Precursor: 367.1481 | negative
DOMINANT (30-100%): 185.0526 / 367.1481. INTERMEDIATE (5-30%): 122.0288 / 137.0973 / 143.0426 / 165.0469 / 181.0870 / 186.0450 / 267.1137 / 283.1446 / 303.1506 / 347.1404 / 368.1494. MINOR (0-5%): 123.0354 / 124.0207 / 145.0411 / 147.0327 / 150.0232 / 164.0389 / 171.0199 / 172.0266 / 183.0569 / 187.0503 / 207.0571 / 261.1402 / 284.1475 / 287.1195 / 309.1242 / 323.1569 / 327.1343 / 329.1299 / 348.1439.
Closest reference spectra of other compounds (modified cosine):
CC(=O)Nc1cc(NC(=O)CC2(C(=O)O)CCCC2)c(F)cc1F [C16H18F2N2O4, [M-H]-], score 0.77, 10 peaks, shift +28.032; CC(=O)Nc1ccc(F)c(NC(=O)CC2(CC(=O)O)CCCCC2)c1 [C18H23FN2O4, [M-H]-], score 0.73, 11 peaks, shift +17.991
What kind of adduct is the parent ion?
[M-H]-
Formula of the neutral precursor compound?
C18H22F2N2O4
Interpreted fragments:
347.1404 C18H20FN2O4-, 303.1506 C17H20FN2O2-, 283.1446 C17H19N2O2-, 143.0426 C6H5F2N2-, 137.0973 C9H13O-
What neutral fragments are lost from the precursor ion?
FH (hydrogen fluoride) to 347.1404
Output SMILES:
CC(=O)Nc1cc(NC(=O)CC2(CC(=O)O)CCCCC2)c(F)cc1F
Instrument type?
Bruker timsTOF Pro 2
Energy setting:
20/40/60 eV combined
CCS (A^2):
187.0
